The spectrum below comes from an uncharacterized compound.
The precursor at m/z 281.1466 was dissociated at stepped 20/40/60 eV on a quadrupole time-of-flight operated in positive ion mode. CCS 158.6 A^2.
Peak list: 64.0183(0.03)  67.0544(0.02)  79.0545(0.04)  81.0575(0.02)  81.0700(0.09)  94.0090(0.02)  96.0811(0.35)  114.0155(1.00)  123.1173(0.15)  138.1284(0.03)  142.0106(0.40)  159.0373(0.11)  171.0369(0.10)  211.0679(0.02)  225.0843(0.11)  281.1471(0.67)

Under [M+H-H2O]+, neutral M equals 281.1466 + 17.0033 = 298.1499 Da.
Exam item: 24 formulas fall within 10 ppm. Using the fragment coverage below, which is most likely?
C10H26N4O2S2 +0.6 ppm, 51%
C15H20F2N2O2 +2.0 ppm, 99%
C9H22N4O7 +3.5 ppm, 35%
C18H19FN2O +5.9 ppm, 31%
C8H17F3N8O +7.2 ppm, 62%
Peak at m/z 142.0106: consistent with C6H2F2NO+ from C15H20F2N2O2, impossible for C8H17F3N8O.
Given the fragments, C15H20F2N2O2 is the most plausible formula (+2.0 ppm; RDBE 6).
Fragment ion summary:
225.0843 C11H11F2N2O+, loss of butene (C4H8)
171.0369 C7H5F2N2O+, loss of C8H14
159.0373 C6H5F2N2O+, loss of C9H14
142.0106 C6H2F2NO+, loss of C9H17N
123.1173 C9H15+, loss of C6H4F2N2O
114.0155 C5H2F2N+, loss of C10H17NO
96.0811 C6H10N+, loss of C9H9F2NO
81.0700 C6H9+, loss of C9H10F2N2O
79.0545 C6H7+, loss of C9H12F2N2O
It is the C15H20F2N2O2 compound drawn as CC(C)CC1(CO)CCCN1C(=O)c1ncc(F)cc1F.
